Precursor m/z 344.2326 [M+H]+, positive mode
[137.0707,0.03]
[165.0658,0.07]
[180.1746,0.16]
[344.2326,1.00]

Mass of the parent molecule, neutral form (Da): 343.2260. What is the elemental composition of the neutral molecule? C20H29N3O2. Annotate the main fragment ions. 180.1746 C12H22N+; 165.0658 C8H9N2O2+; 137.0707 C7H9N2O+. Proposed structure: c1n[nH]c(C2CCOC2)c1C(=O)N(C)CC12CC3CC(CC(C3)C1)C2. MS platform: Orbitrap ID-X. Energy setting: NCE 20.
